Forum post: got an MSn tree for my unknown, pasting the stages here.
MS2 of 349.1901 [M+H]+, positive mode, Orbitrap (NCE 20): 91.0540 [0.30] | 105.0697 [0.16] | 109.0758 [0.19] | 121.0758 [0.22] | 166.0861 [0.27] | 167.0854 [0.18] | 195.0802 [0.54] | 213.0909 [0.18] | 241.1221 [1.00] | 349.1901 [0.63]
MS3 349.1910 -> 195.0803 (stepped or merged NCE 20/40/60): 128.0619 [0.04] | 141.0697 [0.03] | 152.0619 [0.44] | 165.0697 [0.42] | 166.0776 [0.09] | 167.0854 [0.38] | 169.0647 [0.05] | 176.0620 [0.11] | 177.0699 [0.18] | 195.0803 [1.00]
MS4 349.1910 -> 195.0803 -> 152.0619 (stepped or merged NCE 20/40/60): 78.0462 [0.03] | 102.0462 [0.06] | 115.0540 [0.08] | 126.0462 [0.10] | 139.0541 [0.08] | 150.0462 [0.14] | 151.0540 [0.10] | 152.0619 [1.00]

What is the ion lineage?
C22H25N2O2+ -(C8H14N2O)-> C14H11O+ -(C2H3O)-> C12H8+
- Determine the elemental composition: C22H24N2O2
- SMILES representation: CCOc1cccc(CNCc2ccccn2)c1OCc1ccccc1
